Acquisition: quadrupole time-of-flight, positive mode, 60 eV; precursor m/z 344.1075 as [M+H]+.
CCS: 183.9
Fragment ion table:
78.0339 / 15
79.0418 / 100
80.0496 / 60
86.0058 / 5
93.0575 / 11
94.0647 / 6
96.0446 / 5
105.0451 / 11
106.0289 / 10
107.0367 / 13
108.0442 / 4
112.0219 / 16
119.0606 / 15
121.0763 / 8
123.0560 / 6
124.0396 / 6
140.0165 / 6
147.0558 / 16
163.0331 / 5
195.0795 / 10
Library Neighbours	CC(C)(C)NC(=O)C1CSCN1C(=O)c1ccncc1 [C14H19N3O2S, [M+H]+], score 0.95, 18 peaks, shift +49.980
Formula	C17H17N3O3S
Fragments	147.0558 C8H7N2O+, 80.0496 C5H6N+, 79.0418 C5H5N+
Smiles	COc1ccc(NC(=O)C2CSCN2C(=O)c2ccncc2)cc1
